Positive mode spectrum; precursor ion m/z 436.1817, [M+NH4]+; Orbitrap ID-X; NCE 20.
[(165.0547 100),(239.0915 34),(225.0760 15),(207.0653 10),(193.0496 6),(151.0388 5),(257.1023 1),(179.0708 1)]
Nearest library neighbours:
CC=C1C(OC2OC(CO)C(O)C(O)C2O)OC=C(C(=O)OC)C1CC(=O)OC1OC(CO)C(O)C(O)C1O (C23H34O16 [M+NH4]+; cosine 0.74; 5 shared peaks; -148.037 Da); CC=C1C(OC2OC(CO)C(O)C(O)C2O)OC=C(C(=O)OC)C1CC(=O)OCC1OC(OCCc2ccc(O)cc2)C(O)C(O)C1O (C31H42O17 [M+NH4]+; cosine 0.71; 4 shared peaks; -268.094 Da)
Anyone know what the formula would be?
C18H26O11
Fragment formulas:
239.0915 C12H15O5+; 225.0760 C11H13O5+; 207.0653 C11H11O4+; 193.0496 C10H9O4+; 165.0547 C9H9O3+
Compound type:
Prenol lipids / Terpene glycosides
Structural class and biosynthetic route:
Terpenoids > Monoterpenoids
Annotated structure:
CC=C1C(OC2OC(CO)C(O)C(O)C2O)OC=C(C(=O)OC)C1CC(=O)OC
Annotated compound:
oleoside dimethyl ester
The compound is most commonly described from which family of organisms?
Oleaceae
